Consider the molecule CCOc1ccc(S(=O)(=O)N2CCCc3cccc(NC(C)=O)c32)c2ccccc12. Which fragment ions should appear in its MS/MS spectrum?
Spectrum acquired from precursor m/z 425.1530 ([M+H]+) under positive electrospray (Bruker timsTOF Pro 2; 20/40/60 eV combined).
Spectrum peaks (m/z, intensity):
mz <- c(130.066, 145.076, 147.092, 148.100, 173.108, 175.087, 189.102, 190.111)
abundance <- c(4, 11, 11, 19, 100, 13, 3, 72)
assignment <- c("C9H8N+", "C9H9N2+", "C9H11N2+", "C9H12N2+", "C11H13N2+", "C10H11N2O+", "C11H13N2O+", "C11H14N2O+")
